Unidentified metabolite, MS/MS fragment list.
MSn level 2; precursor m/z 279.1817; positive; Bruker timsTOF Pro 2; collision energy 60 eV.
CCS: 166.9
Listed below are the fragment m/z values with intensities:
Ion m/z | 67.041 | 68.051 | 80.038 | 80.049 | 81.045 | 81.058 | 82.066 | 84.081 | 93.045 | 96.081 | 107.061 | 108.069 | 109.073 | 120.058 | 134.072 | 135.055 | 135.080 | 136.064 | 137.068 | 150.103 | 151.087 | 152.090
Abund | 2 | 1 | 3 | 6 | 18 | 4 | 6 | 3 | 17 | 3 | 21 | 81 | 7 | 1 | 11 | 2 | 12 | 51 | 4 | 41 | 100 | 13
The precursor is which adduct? [M+H]+. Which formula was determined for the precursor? C14H23N4O2+. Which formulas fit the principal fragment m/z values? 151.087 C8H11N2O+; 150.103 C8H12N3+; 136.064 C7H8N2O+; 108.069 C6H8N2+; 107.061 C6H7N2+. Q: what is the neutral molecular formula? C14H22N4O2. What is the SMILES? CCC1C(=O)NCCN1C(=O)c1cc(C(C)C)n(C)n1.
